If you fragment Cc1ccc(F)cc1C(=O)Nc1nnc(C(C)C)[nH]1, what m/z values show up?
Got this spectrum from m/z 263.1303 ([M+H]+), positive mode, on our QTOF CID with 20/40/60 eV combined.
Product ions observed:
m/z (Th) = 83.0291 109.0452 134.0407 137.0404 153.0778 229.0889 245.1203 263.1308
norm. int. = 27 100 4 55 7 14 79 87
annotation = - [C7H6F+] [C8H5FN+] [C8H6FO+] [C6H9N4O+] [C12H10FN4+] [C13H14FN4+] [C13H16FN4O+]
